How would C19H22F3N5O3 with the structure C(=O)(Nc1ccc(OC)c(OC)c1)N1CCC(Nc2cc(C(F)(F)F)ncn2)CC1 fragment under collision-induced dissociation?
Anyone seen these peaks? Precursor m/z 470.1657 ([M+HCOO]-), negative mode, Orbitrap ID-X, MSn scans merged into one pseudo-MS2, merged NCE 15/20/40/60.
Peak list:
strong (>30%): 162.0282 [C5H3F3N3-] 245.1015 [C10H12F3N4-]
medium (5-30%): 65.0144 [C3HN2-] 68.9957 [CF3-] 161.0333 [C6H4F3N2-] 424.1597 [C19H21F3N5O3-]
weak (<5%): 135.0176 147.0175 [C5H2F3N2-] 160.0129 [C5HF3N3-] 188.0440 [C7H5F3N3-]
